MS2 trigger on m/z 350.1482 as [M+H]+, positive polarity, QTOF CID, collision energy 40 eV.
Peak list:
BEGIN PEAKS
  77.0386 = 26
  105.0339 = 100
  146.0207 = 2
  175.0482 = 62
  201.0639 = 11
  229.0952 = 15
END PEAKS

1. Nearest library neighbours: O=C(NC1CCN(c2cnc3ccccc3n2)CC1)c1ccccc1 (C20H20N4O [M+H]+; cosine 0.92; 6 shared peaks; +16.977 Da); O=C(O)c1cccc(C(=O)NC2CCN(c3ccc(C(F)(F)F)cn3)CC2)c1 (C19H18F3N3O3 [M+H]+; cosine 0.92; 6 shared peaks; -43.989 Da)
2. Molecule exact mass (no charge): 349.1402
3. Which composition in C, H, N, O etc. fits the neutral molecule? C18H18F3N3O
4. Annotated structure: O=C(NC1CCN(c2ccc(C(F)(F)F)cn2)CC1)c1ccccc1
